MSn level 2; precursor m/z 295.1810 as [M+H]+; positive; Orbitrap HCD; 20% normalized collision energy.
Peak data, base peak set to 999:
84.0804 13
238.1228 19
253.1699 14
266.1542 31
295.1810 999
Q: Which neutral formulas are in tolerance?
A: C19H22N2O (+1.7 ppm), C16H23FN2O2 (-2.2 ppm), C9H20F2N8O (+3.1 ppm), C11H26N4O3S (+3.9 ppm); 8 CHNOPSFCl formulas within 5 ppm
Q: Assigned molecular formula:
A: C19H22N2O
Q: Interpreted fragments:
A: 266.1542 C18H20NO+
Q: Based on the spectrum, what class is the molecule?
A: Alkaloids and derivatives > Eburnan-type alkaloids
Q: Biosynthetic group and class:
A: Alkaloids / Tryptophan alkaloids / Aspidosperma type
Q: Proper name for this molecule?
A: eburnamonine
Q: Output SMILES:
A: CCC12CCCN3CCc4c(n(c5ccccc45)C(=O)C1)C32
Q: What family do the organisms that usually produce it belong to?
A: Apocynaceae
